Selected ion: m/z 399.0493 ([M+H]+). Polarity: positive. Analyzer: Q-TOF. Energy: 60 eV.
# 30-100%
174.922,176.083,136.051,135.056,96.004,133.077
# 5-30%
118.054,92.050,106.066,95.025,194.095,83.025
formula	C15H19BrN4O2S
smiles	CN(Cc1ccc(Br)s1)C(=O)Nc1cc(C2CCCO2)nn1C
name	3-[(5-bromothiophen-2-yl)methyl]-3-methyl-1-[1-methyl-3-(oxolan-2-yl)-1H-pyrazol-5-yl]urea
